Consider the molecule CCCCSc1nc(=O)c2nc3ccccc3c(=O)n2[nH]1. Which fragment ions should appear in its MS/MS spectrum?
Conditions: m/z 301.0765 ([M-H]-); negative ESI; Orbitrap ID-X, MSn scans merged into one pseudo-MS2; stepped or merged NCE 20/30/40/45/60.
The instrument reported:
strong (>30%): 41.9982 [CNO-] 145.0402 170.0352 213.0407 [C10H5N4O2-]
medium (5-30%): 102.0345 116.0375 144.0323 301.0743 [C14H13N4O2S-]
weak (<5%): 245.0124 [C10H5N4O2S-]
